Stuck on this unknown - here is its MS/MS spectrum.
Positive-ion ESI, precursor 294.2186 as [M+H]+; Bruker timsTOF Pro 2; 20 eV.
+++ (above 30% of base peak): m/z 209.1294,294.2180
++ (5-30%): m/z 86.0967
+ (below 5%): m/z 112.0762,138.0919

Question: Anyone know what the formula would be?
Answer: C16H27N3O2
Question: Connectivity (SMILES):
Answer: CCN(CCNC(=O)C(C)(C)c1c(C)noc1C)C1CC1
Question: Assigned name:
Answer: N-{2-[cyclopropyl(ethyl)amino]ethyl}-2-(3,5-dimethyl-1,2-oxazol-4-yl)-2-methylpropanamide
